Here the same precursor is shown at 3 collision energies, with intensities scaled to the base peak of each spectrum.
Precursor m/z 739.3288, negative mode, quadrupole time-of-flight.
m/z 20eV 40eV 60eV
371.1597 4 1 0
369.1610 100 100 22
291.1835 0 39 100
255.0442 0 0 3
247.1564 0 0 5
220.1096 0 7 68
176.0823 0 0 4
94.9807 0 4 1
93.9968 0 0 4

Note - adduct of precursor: [2M-H]-. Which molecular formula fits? C16H26N4O4S. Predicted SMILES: CC1Cc2c(C(=O)N3CCN(S(C)(=O)=O)CC3(C)C)n[nH]c2C(C)O1.
